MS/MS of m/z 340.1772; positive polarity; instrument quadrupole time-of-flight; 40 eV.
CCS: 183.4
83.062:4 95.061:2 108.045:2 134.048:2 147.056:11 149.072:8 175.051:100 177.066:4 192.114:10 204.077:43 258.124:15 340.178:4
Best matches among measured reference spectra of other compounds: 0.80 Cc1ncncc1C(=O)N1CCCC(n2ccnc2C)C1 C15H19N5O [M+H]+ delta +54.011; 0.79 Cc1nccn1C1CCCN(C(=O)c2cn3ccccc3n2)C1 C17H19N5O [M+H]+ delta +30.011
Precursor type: [M+H]+
Which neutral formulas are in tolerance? C18H21N5O2 (+1.2 ppm), C12H26ClN5O4 (+7.6 ppm), C15H25N5O2S (-8.8 ppm), C10H22FN7O5 (+9.7 ppm); 33 CHNOPSFCl formulas within 10 ppm
Formula: C18H21N5O2
Which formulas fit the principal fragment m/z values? 258.124 C14H16N3O2+, 204.077 C10H10N3O2+, 192.114 C10H14N3O+, 177.066 C9H9N2O2+, 175.051 C9H7N2O2+, 149.072 C8H9N2O+, 147.056 C8H7N2O+, 83.062 C4H7N2+
Record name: 1-{7-methoxyimidazo[1,2-a]pyridine-3-carbonyl}-4-(3-methyl-1H-pyrazol-1-yl)piperidine
Best-matching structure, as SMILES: COc1ccn2c(C(=O)N3CCC(n4ccc(C)n4)CC3)cnc2c1
